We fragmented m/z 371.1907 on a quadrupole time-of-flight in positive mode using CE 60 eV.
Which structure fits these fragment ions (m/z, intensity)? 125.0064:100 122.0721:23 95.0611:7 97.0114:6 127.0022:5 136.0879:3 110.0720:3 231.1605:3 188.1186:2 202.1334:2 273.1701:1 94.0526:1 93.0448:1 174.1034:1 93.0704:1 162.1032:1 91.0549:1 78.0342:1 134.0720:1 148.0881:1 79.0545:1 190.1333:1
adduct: [M+H]+
formula: C20H26N4OS
smiles: Cc1ccc(N2CCC3(CC2)CC(C)N(C(=O)c2ccc(C)s2)C3)nn1
